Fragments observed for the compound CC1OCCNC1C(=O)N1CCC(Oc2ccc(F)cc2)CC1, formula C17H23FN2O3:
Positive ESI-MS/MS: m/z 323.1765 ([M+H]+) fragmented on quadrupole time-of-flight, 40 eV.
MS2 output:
large: 100.0763. medium: 82.0659; 84.0819; 196.1136. small: 72.0816; 80.0503.
Ion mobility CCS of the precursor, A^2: 173.3
